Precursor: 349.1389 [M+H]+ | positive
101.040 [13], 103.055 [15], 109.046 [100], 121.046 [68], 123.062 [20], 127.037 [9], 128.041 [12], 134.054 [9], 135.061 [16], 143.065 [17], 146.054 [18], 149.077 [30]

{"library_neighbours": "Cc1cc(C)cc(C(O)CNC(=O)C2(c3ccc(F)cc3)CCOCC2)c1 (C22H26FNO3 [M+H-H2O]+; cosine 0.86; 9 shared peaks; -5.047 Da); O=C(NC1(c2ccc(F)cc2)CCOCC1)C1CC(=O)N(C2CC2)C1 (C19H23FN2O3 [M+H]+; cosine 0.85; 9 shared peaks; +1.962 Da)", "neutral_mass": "348.1308", "formula": "C18H21FN2O2S", "precursor_ion": "C18H22FN2O2S+", "smiles": "CC(C)c1cnc(NC(=O)C2(c3ccc(F)cc3)CCOCC2)s1", "instrument": "Bruker timsTOF Pro 2", "collision_energy": "60 eV", "ccs": "184.4"}
